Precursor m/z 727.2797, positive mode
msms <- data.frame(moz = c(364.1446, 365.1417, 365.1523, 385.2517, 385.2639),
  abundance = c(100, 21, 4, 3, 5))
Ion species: [2M+H]+
Chemical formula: C16H21N5O3S
MS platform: Bruker timsTOF Pro 2
Energy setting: 40 eV
CCS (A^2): 267.9
